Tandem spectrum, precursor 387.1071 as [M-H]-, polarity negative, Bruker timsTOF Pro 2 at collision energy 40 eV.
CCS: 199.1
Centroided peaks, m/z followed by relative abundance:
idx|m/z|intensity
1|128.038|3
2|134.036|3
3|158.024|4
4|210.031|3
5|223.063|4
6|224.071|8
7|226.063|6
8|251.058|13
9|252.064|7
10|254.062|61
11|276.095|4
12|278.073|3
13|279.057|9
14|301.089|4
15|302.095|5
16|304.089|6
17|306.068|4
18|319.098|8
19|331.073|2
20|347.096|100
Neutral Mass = 388.1147
Precursor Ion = C19H14F3N4O2-
Formula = C19H15F3N4O2
Rdbe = 13
Smiles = Cc1[nH]nc(C(F)F)c1NC(=O)c1cccc(NC(=O)c2ccc(F)cc2)c1
